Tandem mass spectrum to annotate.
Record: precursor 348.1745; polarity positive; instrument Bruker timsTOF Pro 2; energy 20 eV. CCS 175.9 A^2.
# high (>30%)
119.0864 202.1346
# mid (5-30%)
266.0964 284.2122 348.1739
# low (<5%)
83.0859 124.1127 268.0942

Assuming [M+H]+, subtracting the adduct gives 348.1745 - 1.0073 = 347.1672 Da for the neutral.
Even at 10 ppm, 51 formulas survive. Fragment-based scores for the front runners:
C9H27FN7O2PS +1.1 ppm, 99%
C18H25N3O2S +1.4 ppm, 100%
C15H26FN3O3S -1.9 ppm, 99%
C16H30NO3PS -3.4 ppm, 100%
C17H30ClNO2S -3.9 ppm, 99%
Coverage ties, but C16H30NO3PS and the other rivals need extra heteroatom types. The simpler C18H25N3O2S is right (+1.4 ppm; RDBE 8).
Which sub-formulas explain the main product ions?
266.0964 C12H16N3O2S+, loss of C6H10
119.0864 C9H11+, loss of C9H15N3O2S
Give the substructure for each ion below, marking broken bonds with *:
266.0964 *n1c(C)nnc1S(=O)(=O)Cc1cc(C)cc(C)c1
119.0864 *Cc1cc(C)cc(C)c1
The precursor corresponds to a C18H25N3O2S species with structure Cc1cc(C)cc(CS(=O)(=O)c2nnc(C)n2C2CCCCC2)c1.
